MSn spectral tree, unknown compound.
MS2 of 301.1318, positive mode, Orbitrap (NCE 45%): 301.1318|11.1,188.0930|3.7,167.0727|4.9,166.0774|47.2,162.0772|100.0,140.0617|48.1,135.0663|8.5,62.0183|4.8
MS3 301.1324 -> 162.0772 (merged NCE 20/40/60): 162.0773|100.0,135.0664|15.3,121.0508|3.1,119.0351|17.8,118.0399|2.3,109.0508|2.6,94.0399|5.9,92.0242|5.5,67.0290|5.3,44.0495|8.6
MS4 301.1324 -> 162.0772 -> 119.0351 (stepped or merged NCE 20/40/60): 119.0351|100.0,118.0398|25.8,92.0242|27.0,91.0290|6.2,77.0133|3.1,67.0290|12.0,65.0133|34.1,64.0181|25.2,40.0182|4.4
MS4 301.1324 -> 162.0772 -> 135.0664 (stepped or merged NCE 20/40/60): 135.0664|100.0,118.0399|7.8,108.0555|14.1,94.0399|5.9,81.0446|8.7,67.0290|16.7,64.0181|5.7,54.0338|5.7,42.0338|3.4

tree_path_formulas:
C13H14FN8+ -(C6H6FN3)-> C7H8N5+ -(C2H5N)-> C5H3N4+
C13H14FN8+ -(C6H6FN3)-> C7H8N5+ -(CHN)-> C6H7N4+
Adduct	[M+H]+
Formula	C13H13FN8
Smiles	Fc1cnc(N2CCN(c3ncnc4nc[nH]c34)CC2)nc1
